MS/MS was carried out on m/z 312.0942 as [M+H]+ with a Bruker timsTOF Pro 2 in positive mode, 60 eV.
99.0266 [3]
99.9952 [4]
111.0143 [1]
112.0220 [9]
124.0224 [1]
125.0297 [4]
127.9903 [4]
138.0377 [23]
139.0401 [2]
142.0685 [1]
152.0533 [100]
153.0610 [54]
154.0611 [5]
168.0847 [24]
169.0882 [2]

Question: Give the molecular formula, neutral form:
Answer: C14H18ClN3OS
Question: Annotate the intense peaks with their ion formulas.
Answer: 168.0847 C9H14NS+; 153.0610 C8H11NS+; 152.0533 C8H10NS+
Question: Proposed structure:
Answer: CC(NC(=O)c1cc(Cl)c[nH]1)c1nc(C(C)(C)C)cs1
Question: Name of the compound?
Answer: N-[1-(4-tert-butyl-1,3-thiazol-2-yl)ethyl]-4-chloro-1H-pyrrole-2-carboxamide
